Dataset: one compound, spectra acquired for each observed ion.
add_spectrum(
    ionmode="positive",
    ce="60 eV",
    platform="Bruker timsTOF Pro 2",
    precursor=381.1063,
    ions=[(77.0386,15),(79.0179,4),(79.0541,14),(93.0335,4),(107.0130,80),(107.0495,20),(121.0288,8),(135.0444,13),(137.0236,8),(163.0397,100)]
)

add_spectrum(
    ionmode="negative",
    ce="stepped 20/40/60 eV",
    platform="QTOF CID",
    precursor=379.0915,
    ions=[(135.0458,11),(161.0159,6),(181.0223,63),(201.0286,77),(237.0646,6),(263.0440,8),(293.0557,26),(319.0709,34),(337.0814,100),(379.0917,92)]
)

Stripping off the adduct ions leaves 380.0990 from 381.1063 as [M+H]+; 380.0988 from 379.0915 as [M-H]-.
Formula: C18H15F3N2O4
Fragments: from the [M-H]- precursor, 337.0814 C16H12F3N2O3-, 319.0709 C16H10F3N2O2-, 293.0557 C16H9N2O4-, 201.0286 C8H4F3N2O-, 181.0223 C8H3F2N2O-
Smiles: CC(=O)Nc1ccc(C(F)(F)F)cc1NC(=O)c1cccc2c1OCCO2
